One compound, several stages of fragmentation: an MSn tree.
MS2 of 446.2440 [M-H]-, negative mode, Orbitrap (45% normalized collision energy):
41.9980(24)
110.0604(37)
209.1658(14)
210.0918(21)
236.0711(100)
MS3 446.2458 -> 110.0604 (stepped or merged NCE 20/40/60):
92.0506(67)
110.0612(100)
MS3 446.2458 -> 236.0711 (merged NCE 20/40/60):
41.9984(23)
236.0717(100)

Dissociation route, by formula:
C27H32N3O3- -(C21H24N2O2)-> C6H8NO-
C27H32N3O3- -(C12H22N2O)-> C15H10NO2-
Formula: C27H33N3O3
Smiles: CC1CCN(C(=O)C2CCN(C(=O)Nc3cccc(-c4ccc5c(c4)CCO5)c3)CC2)CC1
